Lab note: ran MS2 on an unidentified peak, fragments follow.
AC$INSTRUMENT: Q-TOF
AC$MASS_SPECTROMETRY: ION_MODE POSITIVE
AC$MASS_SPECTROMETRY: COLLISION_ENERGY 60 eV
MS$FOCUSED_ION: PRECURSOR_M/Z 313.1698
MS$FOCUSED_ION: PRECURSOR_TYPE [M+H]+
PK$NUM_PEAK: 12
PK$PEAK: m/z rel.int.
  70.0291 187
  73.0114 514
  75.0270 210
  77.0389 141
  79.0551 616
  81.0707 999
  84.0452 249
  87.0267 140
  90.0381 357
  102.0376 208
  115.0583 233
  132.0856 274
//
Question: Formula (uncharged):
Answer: C14H24N4O2S
Question: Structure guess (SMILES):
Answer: CC1CN(C(=O)NCCc2nc(C(C)C)no2)CC(C)S1
